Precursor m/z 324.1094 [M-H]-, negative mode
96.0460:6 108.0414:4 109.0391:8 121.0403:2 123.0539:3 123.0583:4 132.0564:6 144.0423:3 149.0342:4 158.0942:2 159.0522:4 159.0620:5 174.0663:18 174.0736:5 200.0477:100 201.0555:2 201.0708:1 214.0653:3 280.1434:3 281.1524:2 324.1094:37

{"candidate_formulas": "C16H15N5O3 (-2.5 ppm), C8H17ClFN9O2 (-3.4 ppm), C9H20N5O6P (+4.8 ppm), C11H15N7O5 (+9.9 ppm); 45 CHNOPSFCl formulas within 10 ppm", "formula": "C16H15N5O3", "rdbe": "12", "groups": "amide; benzene ring", "smiles": "Cc1ccc(=O)n(Cc2nc(CC(=O)Nc3ccccc3)no2)n1", "instrument": "Bruker timsTOF Pro 2", "collision_energy": "stepped 20/40/60 eV", "ccs": "181.3"}
